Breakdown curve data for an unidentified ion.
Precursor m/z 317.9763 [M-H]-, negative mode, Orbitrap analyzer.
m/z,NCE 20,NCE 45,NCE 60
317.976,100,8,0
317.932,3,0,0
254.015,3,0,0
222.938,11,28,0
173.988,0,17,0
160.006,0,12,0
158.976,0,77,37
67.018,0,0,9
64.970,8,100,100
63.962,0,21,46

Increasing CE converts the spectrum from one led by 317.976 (C12H10Cl2NO3S-) to one led by 64.970 (HO2S-).
{"fragments": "222.938 C7H5Cl2O2S-, 160.006 C5H6NO3S-, 158.976 C7H5Cl2-, 64.970 HO2S-, 63.962 O2S-", "formula": "C12H11Cl2NO3S", "smiles": "O=S(=O)(NCc1ccco1)c1cc(Cl)c(Cl)cc1C"}
